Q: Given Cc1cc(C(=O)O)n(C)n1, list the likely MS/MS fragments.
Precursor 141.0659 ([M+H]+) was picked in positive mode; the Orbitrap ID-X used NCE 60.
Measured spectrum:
MZ int
41.026 411
42.034 1000
53.038 114
54.034 262
55.041 80
56.049 860
67.029 91
81.044 146
82.028 76
82.052 153
95.060 101
97.076 189
